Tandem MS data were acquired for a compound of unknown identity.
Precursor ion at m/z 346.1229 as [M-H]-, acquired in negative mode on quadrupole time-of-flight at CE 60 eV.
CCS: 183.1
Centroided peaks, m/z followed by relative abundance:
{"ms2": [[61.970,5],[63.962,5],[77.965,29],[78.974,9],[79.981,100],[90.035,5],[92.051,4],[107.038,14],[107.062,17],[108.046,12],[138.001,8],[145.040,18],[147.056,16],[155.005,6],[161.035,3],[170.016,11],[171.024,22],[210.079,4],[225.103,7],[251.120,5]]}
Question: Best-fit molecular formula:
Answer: C17H21N3O3S
Question: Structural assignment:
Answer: Cc1ncc(S(N)(=O)=O)cc1C(=O)N(C)Cc1cccc(C)c1C
